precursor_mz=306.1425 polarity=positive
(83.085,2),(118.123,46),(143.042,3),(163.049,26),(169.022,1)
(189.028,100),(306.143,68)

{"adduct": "[M+H]+", "formula": "C13H18F3N3O2", "fragments": "189.028 C7H4F3N2O+; 163.049 C6H6F3N2+; 118.123 C6H16NO+", "smiles": "CC(C)(C)C(CO)NC(=O)Nc1ccc(C(F)(F)F)nc1", "instrument": "Bruker timsTOF Pro 2", "collision_energy": "20 eV", "ccs": "170.7"}
